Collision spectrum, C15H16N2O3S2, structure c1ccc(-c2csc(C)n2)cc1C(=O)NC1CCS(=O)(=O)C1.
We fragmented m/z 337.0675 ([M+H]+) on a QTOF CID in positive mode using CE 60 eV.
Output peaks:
strong (>30%): 174.038
medium (5-30%): 89.039 133.011 159.014 173.030 202.033
weak (<5%): 130.066 147.027
Ion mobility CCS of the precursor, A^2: 172.9
